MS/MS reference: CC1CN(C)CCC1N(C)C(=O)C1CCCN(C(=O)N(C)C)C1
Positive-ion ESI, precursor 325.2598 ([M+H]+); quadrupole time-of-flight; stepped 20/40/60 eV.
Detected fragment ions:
(112.1125, 100), (325.2606, 99), (183.1132, 55), (280.2022, 23), (72.0443, 20),
(69.0699, 10), (155.1183, 7), (110.0605, 6)
